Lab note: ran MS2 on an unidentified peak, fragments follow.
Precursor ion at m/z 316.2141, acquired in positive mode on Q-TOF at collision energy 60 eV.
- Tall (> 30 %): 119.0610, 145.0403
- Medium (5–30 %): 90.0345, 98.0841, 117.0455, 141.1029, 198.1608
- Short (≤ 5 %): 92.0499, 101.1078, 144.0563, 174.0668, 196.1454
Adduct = [M+H]+
Formula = C17H25N5O
Smiles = CC(CNC(=O)c1nc2ccccc2[nH]1)CN1CCN(C)CC1
